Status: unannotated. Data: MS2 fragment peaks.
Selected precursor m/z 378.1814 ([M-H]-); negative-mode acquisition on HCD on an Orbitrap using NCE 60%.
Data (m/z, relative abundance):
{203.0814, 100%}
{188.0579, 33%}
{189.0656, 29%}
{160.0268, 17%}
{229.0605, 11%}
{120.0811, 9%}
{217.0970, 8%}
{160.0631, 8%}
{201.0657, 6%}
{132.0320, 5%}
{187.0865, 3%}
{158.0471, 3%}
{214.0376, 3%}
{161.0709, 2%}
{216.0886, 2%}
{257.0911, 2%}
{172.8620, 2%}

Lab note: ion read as [M-H]-, so M = 378.1814 + 1.0073 = 379.1887 Da.
Note: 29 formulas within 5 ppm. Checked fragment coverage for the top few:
C17H26ClN7O -0.2 ppm, 60%
C16H26N7O2P +0.3 ppm, 92%
C15H22FN9O2 +1.7 ppm, 93%
C22H25N3O3 -2.4 ppm, 97%
C13H27FN7O3P -2.7 ppm, 83%
Fragment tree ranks C22H25N3O3 first (-2.4 ppm, RDBE 12).
Can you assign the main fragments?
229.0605 C12H9N2O3-, loss of C10H15N
217.0970 C12H13N2O2-, loss of C10H11NO
203.0814 C11H11N2O2-, loss of C11H13NO
189.0656 C10H9N2O2-, loss of C12H15NO
188.0579 C10H8N2O2-, loss of C12H16NO
160.0631 C9H8N2O-, loss of C13H16NO2
120.0811 C8H10N-, loss of C14H14N2O3
Q: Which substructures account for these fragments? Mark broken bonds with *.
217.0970 *n1c(C(C)C)nc2cc3c(cc21)OCCO3
189.0656 *Cn1c(*)nc2cc3c(cc21)OCCO3
188.0579 *Cn1c(*)nc2cc3c(cc21)OCCO3
120.0811 *Nc1ccc(CC)cc1
Identified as N-(4-ethylphenyl)-2-(2-isopropyl-6,7-dihydro-1H-[1,4]dioxino[2,3-f]benzimidazol-1-yl)acetamide (C22H25N3O3); SMILES: CCc1ccc(NC(=O)Cn2c(C(C)C)nc3cc4c(cc32)OCCO4)cc1
